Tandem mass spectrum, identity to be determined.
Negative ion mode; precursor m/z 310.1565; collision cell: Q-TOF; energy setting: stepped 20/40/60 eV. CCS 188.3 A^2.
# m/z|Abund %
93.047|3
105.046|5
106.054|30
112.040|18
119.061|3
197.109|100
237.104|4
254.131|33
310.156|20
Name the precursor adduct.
[M-H]-
Formula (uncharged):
C18H21N3O2
Output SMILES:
CCC(=O)NCC(=O)Nc1cc(CCc2ccccc2)ccn1
